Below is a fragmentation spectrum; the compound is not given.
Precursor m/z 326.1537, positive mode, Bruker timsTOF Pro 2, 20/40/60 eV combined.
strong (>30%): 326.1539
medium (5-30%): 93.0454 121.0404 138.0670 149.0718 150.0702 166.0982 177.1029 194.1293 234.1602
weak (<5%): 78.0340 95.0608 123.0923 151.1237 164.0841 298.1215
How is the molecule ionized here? [M+H]+
Neutral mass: 325.1460
Formula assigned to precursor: C15H24N3O3S+
Exercise: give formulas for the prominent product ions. 194.1293 C10H16N3O+, 177.1029 C10H13N2O+, 166.0982 C8H12N3O+, 149.0718 C8H9N2O+, 121.0404 C6H5N2O+
m/z 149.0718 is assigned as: C8H9N2O+
The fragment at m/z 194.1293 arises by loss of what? C5H8O2S
Candidate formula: C15H23N3O3S
Compute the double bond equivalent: 6
Predicted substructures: amide, aniline nitrogen, pyridine
Predicted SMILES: CCN(CC)c1ccc(C(=O)NC2(C)CCS(=O)(=O)C2)cn1
